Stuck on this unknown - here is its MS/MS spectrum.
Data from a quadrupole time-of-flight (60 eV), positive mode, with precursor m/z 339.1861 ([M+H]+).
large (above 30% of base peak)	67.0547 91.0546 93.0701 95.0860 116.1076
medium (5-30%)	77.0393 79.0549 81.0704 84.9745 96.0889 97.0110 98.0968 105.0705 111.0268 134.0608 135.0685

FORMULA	C16H26N4O2S
GROUPS	amide; tertiary amine; morpholine
SMILES	CC1(C)CN(C2(CNC(=O)c3cnns3)CCCCC2)CCO1
